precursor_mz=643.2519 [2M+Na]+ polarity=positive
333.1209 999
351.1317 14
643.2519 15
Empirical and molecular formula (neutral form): C18H18N2O3. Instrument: Bruker timsTOF Pro 2. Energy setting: 20 eV. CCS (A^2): 251.0.
